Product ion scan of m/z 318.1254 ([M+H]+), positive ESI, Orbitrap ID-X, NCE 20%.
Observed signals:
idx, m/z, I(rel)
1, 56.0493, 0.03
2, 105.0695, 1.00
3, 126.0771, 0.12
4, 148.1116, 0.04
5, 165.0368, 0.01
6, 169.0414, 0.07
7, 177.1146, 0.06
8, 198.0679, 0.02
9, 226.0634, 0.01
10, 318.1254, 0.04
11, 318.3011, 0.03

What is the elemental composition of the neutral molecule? C18H20ClNO2. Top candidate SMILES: Cc1ccc(CNC(=O)C(C)Oc2ccc(Cl)cc2C)cc1.
